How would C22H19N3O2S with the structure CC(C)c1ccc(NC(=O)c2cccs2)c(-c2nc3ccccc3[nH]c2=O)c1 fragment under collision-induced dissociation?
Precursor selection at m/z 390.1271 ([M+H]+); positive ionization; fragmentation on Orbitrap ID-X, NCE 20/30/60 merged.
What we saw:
+++ >30%: 110.9896. ++ 5-30%: 262.1338, 390.1267. + <5%: 306.1238, 372.1163.
